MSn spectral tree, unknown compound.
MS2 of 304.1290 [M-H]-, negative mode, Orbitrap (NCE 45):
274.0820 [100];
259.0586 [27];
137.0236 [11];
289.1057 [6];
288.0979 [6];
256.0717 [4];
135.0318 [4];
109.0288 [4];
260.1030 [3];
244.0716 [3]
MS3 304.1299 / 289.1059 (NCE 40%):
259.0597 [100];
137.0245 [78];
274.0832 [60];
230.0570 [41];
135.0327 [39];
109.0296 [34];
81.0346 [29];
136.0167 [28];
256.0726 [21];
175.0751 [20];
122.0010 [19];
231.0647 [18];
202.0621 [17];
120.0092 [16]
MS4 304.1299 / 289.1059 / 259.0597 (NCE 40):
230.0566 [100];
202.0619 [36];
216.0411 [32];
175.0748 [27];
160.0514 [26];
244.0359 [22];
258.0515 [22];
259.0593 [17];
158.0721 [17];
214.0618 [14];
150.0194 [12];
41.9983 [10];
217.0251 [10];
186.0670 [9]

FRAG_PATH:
C15H18N3O4-, minus CH3 gives C14H15N3O4-, minus C2H6 gives C12H9N3O4-
FORMULA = C15H19N3O4
SMILES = COc1cc(C(=O)Nc2cc(C)nn2C)cc(OC)c1OC
